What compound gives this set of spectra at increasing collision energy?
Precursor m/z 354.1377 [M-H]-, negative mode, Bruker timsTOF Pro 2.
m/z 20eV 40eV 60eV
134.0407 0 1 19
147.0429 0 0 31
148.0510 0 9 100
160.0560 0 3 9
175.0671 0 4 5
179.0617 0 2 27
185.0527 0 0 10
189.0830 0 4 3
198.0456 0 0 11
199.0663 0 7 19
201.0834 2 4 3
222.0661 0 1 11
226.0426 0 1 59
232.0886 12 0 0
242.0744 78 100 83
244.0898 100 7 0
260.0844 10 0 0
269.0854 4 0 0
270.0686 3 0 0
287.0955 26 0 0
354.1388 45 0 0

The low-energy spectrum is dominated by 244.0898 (C13H11FN3O-), the high-energy spectrum by 148.0510 (C7H6N3O-).
{"fragments": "244.0898 C13H11FN3O-, 232.0886 C12H11FN3O-, 185.0527 C11H6FN2-, 179.0617 C12H7N2-, 148.0510 C7H6N3O-", "formula": "C18H18FN5O2", "smiles": "Cc1nn(-c2ccc(F)cc2)c(C)c1C(=O)NCc1nc(C2CC2)no1", "name": "N-[(3-cyclopropyl-1,2,4-oxadiazol-5-yl)methyl]-1-(4-fluorophenyl)-3,5-dimethyl-1H-pyrazole-4-carboxamide"}
